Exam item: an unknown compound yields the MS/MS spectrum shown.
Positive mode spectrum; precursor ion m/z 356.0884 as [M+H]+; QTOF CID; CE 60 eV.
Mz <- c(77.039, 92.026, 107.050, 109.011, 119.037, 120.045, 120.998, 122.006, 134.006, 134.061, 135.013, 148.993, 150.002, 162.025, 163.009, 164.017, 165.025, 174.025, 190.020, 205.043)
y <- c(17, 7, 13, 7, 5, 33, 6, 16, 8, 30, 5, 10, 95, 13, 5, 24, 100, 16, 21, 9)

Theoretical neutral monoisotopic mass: 355.0802. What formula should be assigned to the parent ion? C15H16F2N3O3S+. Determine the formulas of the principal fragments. 134.061 C5H9FNO2+; 120.045 C7H6NO+; 77.039 C3H6FO+. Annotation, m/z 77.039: C3H6FO+. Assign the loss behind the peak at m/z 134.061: C10H7FN2OS. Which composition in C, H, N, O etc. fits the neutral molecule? C15H15F2N3O3S. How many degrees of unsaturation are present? 9. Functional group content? amide; methoxy; aniline nitrogen; benzene ring; thiazole. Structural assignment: FC(F)OC1CN(C(=O)c2csc(Nc3ccc(OC)cc3)n2)C1. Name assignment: 4-[3-(difluoromethoxy)azetidine-1-carbonyl]-N-(4-methoxyphenyl)-1,3-thiazol-2-amine.
